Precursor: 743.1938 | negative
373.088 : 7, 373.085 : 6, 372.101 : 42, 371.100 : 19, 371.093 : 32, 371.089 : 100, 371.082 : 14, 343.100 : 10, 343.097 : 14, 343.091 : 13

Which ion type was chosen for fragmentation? [2M-H]-. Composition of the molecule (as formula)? C18H17ClN4O3. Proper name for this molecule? 7-[3-(2-chlorophenyl)piperazine-1-carbonyl]-1H,2H,3H-pyrido[2,3-b][1,4]oxazin-2-one. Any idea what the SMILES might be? Clc1ccccc1C1CN(C(=O)c2cnc3c(c2)NC(=O)CO3)CCN1. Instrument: Bruker timsTOF Pro 2. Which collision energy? 60 eV. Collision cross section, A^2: 255.7.
